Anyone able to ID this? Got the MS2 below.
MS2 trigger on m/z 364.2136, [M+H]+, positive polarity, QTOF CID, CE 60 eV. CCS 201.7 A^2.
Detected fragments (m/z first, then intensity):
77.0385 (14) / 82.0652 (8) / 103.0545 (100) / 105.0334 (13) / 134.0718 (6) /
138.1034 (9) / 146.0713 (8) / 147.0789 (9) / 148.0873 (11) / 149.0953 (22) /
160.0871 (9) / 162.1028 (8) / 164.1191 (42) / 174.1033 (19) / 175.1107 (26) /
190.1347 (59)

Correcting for [M+H]+, the parent compound comes out at 364.2136 - 1.0073 = 363.2063 Da.
Formula: C21H25N5O, +1.1 ppm, RDBE 12 (one of 32 candidates at 10 ppm).
MS2 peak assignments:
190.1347 C11H16N3+, loss of C10H10N2O
174.1033 C10H12N3+, loss of C11H14N2O
164.1191 C9H14N3+, loss of C12H12N2O
162.1028 C9H12N3+, loss of C12H14N2O
160.0871 C9H10N3+, loss of C12H16N2O
148.0873 C8H10N3+, loss of C13H16N2O
138.1034 C7H12N3+, loss of C14H14N2O
82.0652 C5H8N+, loss of C16H18N4O
77.0385 C6H5+, loss of C15H21N5O; phenyl
Explained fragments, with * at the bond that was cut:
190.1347 *CCN(CC*)c1nccc(C(C)C)n1
138.1034 *N(*)c1nccc(C(C)C)n1
77.0385 *c1ccccc1
The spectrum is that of 2-{4-[(5-phenyl-1,3-oxazol-2-yl)methyl]piperazin-1-yl}-4-(propan-2-yl)pyrimidine, C21H25N5O, SMILES CC(C)c1ccnc(N2CCN(Cc3ncc(-c4ccccc4)o3)CC2)n1.
